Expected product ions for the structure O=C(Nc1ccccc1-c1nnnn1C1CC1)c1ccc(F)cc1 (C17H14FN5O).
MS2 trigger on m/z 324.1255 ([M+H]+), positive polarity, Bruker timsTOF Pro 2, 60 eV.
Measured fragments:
strong (>30%): 95.0292 [C6H4F+] 123.0243 [C7H4FO+]
medium (5-30%): 74.0152 75.0228 [C6H3+]
Ion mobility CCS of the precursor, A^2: 173.1
